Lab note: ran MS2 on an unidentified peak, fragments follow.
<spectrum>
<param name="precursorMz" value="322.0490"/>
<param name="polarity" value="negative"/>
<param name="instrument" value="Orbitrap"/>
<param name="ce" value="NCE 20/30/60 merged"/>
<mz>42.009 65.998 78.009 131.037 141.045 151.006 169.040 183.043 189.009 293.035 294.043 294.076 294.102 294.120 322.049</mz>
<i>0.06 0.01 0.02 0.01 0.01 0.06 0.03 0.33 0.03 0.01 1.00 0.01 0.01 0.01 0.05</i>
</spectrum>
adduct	[M-H]-
formula	C16H10ClN5O
smiles	N#CC(C(=O)c1ccccc1)c1nnnn1-c1ccc(Cl)cc1
